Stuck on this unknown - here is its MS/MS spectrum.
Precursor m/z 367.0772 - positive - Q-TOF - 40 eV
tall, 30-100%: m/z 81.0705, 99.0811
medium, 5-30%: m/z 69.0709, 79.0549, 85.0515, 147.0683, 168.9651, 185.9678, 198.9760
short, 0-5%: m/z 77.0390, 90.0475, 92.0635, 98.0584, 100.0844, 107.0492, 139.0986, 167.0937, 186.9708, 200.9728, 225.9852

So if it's [M+H]+, the molecule itself is 367.0772 - 1.0073 = 366.0699 Da.
Allowing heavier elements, C15H19BrN4O2 fits at +2.1 ppm (RDBE 8).
Assign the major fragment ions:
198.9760 C8H8BrO+, loss of C7H12N4O
168.9651 C7H6Br+, loss of C8H14N4O2
167.0937 C7H11N4O+, loss of C8H9BrO
147.0683 C7H7N4+, loss of C8H13BrO2
99.0811 C6H11O+, loss of C9H9BrN4O
85.0515 C2H5N4+, loss of C13H15BrO2
81.0705 C6H9+, loss of C9H11BrN4O2
79.0549 C6H7+, loss of C9H13BrN4O2
69.0709 C5H9+, loss of C10H11BrN4O2
Substructures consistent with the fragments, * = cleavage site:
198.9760 *COc1ccc(Br)cc1C
168.9651 *c1ccc(Br)cc1C
167.0937 *c1nnnn1CC1CCOCC1
99.0811 *CC1CCOCC1
Assigned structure Cc1cc(Br)ccc1OCc1nnnn1CC1CCOCC1; molecular formula C15H19BrN4O2.
